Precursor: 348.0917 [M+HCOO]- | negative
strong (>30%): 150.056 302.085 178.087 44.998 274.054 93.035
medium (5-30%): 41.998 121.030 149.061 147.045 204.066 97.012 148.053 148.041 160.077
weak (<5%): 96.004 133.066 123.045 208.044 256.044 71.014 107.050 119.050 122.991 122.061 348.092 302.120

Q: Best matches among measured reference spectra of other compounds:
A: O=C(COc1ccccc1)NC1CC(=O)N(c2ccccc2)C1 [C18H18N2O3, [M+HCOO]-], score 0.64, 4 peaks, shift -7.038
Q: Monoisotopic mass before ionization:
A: 303.0929
Q: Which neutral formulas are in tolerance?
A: C8H19ClFN5O2S (+1.0 ppm), C16H17NO3S (+1.9 ppm), C14H19F2NS2 (+2.6 ppm), C11H18ClN5OS (+4.7 ppm), C13H16ClF2N3O (-4.9 ppm); 20 CHNOPSFCl formulas within 5 ppm
Q: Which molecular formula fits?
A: C16H17NO3S
Q: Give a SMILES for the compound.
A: O=C(Cc1cccs1)NCC1(O)CCOc2ccccc21
Q: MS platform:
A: Orbitrap ID-X, MSn scans merged into one pseudo-MS2
Q: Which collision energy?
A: merged NCE 15/20/40/60
